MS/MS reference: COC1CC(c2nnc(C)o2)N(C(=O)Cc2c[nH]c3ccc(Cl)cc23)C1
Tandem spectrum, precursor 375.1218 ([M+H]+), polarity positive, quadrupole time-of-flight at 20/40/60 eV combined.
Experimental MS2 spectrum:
s above 30% of base peak: m/z 100.0762 164.0266 184.1085
m 5-30%: m/z 68.0502 129.0575 192.0216 291.0900 375.1233
